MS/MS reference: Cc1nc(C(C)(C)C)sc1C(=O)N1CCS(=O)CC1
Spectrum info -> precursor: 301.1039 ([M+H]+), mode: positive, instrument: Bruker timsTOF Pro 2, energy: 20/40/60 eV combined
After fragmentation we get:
peak_mz    norm. int. Annotation
301.105    999        C13H21N2O2S2+
200.075    257
154.069    203        C8H12NS+
182.064    201        C9H12NOS+
156.083    136        C8H14NS+
169.093    109
155.076    109        C8H13NS+
102.038    65         C4H8NS+
